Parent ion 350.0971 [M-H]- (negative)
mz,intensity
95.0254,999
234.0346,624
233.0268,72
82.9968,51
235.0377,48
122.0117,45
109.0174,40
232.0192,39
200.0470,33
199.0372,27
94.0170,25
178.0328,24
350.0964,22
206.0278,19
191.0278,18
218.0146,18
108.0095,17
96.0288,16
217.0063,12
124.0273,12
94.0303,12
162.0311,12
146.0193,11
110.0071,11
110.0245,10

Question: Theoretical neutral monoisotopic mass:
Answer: 351.1041
Question: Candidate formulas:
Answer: C19H17N3O2S (+0.7 ppm), C10H21Cl2F2N5O2 (+1.0 ppm), C9H20F3N5O2S2 (+9.5 ppm); 95 CHNOPSFCl formulas within 10 ppm
Question: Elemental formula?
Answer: C19H17N3O2S
Question: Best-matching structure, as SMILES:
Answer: O=C(c1ccc(=O)[nH]n1)N(Cc1cccs1)C1Cc2ccccc2C1
Question: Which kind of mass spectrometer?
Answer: Bruker timsTOF Pro 2
Question: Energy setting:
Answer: 40 eV
Question: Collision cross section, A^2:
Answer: 188.8
